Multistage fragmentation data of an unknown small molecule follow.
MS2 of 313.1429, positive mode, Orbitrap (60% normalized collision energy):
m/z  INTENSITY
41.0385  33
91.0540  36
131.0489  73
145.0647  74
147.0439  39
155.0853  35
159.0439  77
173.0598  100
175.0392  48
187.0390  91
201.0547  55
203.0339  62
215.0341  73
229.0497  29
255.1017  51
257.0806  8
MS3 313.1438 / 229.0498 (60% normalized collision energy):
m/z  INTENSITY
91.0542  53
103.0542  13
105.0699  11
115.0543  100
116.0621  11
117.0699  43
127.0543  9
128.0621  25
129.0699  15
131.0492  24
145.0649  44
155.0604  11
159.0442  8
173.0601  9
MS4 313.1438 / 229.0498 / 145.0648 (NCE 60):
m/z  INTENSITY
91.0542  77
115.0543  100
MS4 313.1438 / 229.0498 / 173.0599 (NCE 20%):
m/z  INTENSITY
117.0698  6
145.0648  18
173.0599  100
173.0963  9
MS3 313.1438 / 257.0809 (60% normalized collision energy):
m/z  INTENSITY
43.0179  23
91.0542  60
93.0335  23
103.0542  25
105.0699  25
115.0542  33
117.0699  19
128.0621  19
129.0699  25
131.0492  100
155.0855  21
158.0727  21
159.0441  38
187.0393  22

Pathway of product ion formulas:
C19H21O4+, minus C6H12 gives C13H9O4+, minus C2O2 gives C11H9O2+
C19H21O4+, minus C4H8 gives C15H13O4+
Ionized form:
[M+H]+
Chemical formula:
C19H20O4
What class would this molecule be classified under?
Pyranocoumarins
SMILES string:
C=CC(C)(C)c1c2c(c(O)c3ccc(=O)oc13)C=CC(C)(C)O2
Identified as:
nor-Dentatin
